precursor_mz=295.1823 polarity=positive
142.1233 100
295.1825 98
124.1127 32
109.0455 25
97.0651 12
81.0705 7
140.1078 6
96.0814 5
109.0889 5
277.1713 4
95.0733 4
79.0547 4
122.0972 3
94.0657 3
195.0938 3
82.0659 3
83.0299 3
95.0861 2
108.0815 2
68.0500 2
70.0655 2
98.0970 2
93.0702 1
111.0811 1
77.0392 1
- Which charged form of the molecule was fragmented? [M+H]+
- Write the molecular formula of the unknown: C16H23FN2O2
- Predicted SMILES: C1(C(C)O)CCN(CC(=O)NCc2ccc(F)cc2)CC1
- MS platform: Bruker timsTOF Pro 2
- Collision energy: stepped 20/40/60 eV
- Collision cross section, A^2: 176.3
